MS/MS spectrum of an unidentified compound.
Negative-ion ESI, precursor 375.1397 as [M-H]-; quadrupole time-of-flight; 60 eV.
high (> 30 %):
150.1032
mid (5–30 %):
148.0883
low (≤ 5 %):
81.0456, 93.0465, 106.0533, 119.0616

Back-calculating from [M-H]-, 375.1397 + 1.0073 yields a neutral mass of 376.1470 Da.
Taking C19H22ClFN4O from the 112 candidates at 10 ppm (+1.0 ppm error, RDBE 10).
Explained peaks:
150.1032 C8H12N3-, loss of C11H9ClFNO
148.0883 C8H10N3-, loss of C11H11ClFNO
Fragment-to-structure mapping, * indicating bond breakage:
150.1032 *N1CCCC(c2ncc[nH]2)C1
148.0883 *N1CCCC(c2ncc[nH]2)C1
Note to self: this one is C1CC1(CNC(=O)N1CCCC(c2ncc[nH]2)C1)c1ccc(F)cc1Cl, C19H22ClFN4O.
Stereoisomers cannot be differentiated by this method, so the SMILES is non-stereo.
